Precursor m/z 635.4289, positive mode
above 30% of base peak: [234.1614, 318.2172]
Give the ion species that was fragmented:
[2M+H]+
Anyone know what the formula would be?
C18H27N3O2
Main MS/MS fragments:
318.2172 C18H28N3O2+; 234.1614 C13H20N3O+
Substructures:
amide; pyridine; piperidine
Molecular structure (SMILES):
CC(C)CC(=O)N1CCC(NC(=O)CCc2ccncc2)CC1
MS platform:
Bruker timsTOF Pro 2
Which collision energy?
20/40/60 eV combined
Collision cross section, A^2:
242.1
